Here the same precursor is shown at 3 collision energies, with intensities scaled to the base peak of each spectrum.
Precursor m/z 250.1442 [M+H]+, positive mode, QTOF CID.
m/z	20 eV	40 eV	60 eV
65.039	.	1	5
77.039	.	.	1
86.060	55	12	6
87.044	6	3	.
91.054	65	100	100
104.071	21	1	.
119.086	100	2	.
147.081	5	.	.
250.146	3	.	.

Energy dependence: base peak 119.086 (C9H11+) at low CE -> 91.054 (C7H7+) at high CE.
Molecular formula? C14H19NO3. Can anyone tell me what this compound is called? 4-(2-benzylpropanamido)butanoic acid. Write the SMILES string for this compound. CC(Cc1ccccc1)C(=O)NCCCC(=O)O.
